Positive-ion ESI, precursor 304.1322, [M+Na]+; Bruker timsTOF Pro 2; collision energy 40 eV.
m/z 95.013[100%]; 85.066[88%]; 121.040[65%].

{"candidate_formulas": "C15H20FNO3 (+0.9 ppm), C12H21F2NO4 (-3.1 ppm), C10H24ClN5S (-4.0 ppm), C15H23NO2S (-7.0 ppm), C13H17F2N5 (-7.9 ppm); 17 CHNOPSFCl formulas within 10 ppm", "formula": "C15H20FNO3", "fragments": "95.013 C5H3O2+, 85.066 C5H9O+", "rdbe": "6", "groups": "amide; benzene ring; aryl fluoride", "smiles": "CC(Oc1cccc(F)c1)C(=O)NC(C)C1CCOC1"}
